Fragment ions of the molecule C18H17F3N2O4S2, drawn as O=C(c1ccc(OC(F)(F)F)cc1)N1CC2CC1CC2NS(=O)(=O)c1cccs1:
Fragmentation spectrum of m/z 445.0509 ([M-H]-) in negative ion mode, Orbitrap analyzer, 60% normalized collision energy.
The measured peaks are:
[(63.962,578) = O2S-; (80.050,548) = C5H6N-; (82.995,997); (146.957,999); (161.968,773); (204.027,573); (228.015,452); (256.058,359)]
